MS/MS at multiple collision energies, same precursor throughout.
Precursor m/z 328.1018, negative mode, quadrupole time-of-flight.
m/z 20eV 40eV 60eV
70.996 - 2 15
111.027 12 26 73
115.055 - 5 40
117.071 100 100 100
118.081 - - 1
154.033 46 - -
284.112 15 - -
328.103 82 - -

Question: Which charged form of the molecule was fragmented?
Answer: [M-H]-
Question: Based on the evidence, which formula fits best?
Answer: C18H19NO3S
Question: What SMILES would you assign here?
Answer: c1(C(=O)N2CC(C(=O)O)C(c3ccccc3)C2)cc(C)c(C)s1
Question: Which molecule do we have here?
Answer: rac-(3R,4R)-1-(4,5-dimethylthiophene-2-carbonyl)-4-phenylpyrrolidine-3-carboxylic acid
